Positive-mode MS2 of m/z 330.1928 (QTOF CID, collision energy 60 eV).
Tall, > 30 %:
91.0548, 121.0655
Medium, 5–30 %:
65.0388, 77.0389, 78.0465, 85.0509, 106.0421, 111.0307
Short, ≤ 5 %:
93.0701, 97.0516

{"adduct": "[M+H]+", "formula": "C17H23N5O2", "groups": "methoxy, urea, benzene ring", "smiles": "N(C(=O)NCc1cccc(OC)c1)c1ncn(C2CCCCC2)n1"}
